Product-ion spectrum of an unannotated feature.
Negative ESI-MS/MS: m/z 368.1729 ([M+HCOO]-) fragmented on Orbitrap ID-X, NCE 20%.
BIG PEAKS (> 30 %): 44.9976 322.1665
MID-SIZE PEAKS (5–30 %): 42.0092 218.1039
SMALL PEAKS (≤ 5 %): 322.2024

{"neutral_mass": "323.1746", "precursor_ion": "C19H22N5O3-", "fragments": "322.1665 C18H20N5O-; 218.1039 C10H12N5O-", "neutral_losses": "CH2O2 (formic acid from the adduct) to 322.1665", "formula": "C18H21N5O", "rdbe": "11", "groups": "benzene ring", "smiles": "CCn1nnnc1NCc1cccc(OCc2ccc(C)cc2)c1"}
